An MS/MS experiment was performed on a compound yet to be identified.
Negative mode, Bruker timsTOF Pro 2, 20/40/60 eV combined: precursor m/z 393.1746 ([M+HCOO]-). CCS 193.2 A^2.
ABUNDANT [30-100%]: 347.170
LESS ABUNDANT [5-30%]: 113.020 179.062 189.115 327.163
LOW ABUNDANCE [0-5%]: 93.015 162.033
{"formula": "C18H22F2N4O", "name": "(2S)-N-[1-(2,3-difluorophenyl)ethyl]-2-[(1-methyl-1H-pyrazol-5-yl)methyl]pyrrolidine-1-carboxamide", "smiles": "CC(NC(=O)N1CCCC1Cc1ccnn1C)c1cccc(F)c1F"}
